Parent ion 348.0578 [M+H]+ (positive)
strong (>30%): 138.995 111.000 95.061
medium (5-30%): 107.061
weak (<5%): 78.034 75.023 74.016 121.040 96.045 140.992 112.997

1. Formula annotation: C16H14ClN3O2S
2. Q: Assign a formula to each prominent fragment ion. 138.995 C7H4ClO+; 111.000 C6H4Cl+; 107.061 C6H7N2+; 95.061 C5H7N2+; 78.034 C5H4N+; 75.023 C6H3+
3. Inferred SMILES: O=C(Nc1ccncc1)C1CSCN1C(=O)c1ccc(Cl)cc1
4. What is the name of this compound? 3-(4-chlorobenzoyl)-N-(pyridin-4-yl)-1,3-thiazolidine-4-carboxamide
5. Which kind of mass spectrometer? Bruker timsTOF Pro 2
6. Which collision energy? 60 eV
7. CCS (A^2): 186.6
